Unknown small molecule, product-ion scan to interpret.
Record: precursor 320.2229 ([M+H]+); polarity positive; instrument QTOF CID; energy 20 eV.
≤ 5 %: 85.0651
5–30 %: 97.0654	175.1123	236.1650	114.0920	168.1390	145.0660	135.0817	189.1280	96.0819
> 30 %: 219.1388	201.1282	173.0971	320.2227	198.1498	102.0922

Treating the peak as [M+H]+ leaves a neutral of 320.2229 - 1.0073 = 319.2156 Da.
Even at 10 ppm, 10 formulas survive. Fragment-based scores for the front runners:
C19H29NO3 +2.8 ppm, 99%
C13H30N5O2P +6.0 ppm, 75%
C12H26FN7O2 +7.6 ppm, 78%
C19H29NO3 (+2.8 ppm, RDBE 6) gives the best fit to the product ions.
Candidate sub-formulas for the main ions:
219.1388 C14H19O2+, loss of C5H11NO
201.1282 C14H17O+, loss of C5H13NO2
198.1498 C11H20NO2+, loss of C8H10O
175.1123 C12H15O+, loss of C7H15NO2
173.0971 C12H13O+, loss of C7H17NO2
102.0922 C5H12NO+, loss of C14H18O2
97.0654 C6H9O+, loss of C13H21NO2
Explained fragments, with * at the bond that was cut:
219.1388 *CC1(c2ccc(OCC)cc2)CCOCC1
198.1498 *C1(CNC(=O)CC(C)C)CCOCC1
175.1123 *CC1(c2ccc(*)cc2)CCOCC1
173.0971 *CC1(c2ccc(*)cc2)CCOCC1
Final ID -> CCOc1ccc(C2(CNC(=O)CC(C)C)CCOCC2)cc1 | C19H29NO3
